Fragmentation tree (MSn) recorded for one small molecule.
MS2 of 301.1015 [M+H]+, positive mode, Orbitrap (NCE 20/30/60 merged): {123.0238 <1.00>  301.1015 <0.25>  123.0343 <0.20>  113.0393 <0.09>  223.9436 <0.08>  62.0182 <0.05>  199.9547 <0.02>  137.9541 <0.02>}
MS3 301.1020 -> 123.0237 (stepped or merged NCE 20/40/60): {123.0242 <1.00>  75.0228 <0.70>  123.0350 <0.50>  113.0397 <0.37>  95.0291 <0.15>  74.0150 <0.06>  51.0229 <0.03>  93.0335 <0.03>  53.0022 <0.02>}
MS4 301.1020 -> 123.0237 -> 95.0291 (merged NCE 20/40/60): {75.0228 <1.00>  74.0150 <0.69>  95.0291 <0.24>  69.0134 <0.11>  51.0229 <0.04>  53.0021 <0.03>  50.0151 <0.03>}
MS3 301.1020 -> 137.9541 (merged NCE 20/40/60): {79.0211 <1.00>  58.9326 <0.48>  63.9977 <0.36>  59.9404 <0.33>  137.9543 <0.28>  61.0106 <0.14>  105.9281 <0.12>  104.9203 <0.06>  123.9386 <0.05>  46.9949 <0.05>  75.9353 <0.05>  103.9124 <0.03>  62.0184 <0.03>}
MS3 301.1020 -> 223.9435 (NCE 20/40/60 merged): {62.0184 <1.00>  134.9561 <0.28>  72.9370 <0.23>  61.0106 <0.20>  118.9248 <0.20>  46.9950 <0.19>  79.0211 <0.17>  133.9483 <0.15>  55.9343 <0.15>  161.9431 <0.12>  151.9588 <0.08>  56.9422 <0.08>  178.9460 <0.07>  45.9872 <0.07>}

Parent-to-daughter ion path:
C13H18FN2O3S+ -(C6H14N2O2S)-> C7H4FO+ -(CO)-> C6H4F+
{"formula": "C13H17FN2O3S", "smiles": "C1C(NS(=O)(=O)CC)CCN1C(=O)c1ccc(F)cc1", "name": "N-[1-(4-FLUOROBENZOYL)PYRROLIDIN-3-YL]ETHANE-1-SULFONAMIDE"}
